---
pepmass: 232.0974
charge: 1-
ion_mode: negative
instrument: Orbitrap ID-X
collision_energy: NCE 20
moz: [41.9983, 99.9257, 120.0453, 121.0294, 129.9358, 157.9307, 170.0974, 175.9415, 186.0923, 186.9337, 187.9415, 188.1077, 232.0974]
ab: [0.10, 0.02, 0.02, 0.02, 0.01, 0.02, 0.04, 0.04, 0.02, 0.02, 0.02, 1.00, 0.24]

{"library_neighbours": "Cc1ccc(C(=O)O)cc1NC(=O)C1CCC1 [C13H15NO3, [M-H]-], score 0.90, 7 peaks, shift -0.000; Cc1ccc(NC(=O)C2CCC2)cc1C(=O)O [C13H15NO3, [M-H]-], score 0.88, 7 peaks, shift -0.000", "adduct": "[M-H]-", "neutral_mass": "233.1052", "formula": "C13H15NO3", "neutral_losses": "CO2 (carbon dioxide) to 188.1077", "class": "Organic acids and derivatives > Carboxylic acids and derivatives", "name": "(2R)-3-methyl-2-(1-oxo-2,3-dihydro-1H-isoindol-2-yl)butanoic acid", "smiles": "CC(C)C(C(=O)O)N1Cc2ccccc2C1=O"}
